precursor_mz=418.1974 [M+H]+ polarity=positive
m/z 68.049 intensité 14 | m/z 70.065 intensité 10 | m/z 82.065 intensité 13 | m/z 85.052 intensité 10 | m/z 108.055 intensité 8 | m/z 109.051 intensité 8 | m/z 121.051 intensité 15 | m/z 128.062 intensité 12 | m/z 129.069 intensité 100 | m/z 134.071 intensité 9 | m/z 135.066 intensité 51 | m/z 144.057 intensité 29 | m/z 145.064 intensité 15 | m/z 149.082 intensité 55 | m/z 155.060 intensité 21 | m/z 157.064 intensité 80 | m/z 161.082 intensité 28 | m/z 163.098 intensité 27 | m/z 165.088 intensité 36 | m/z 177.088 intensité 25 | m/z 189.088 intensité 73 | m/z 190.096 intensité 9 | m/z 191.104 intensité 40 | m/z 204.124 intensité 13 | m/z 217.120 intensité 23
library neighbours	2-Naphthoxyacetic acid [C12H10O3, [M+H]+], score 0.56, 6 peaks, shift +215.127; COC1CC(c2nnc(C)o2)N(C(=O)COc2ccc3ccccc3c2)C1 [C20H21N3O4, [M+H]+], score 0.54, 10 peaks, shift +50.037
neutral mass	417.1913
formula	C22H23N7O2
smiles	CCn1nnc2c(N3CCN(C(=O)COc4ccc5ccccc5c4)CC3)ncnc21
instrument	Orbitrap ID-X
collision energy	60% (normalized)
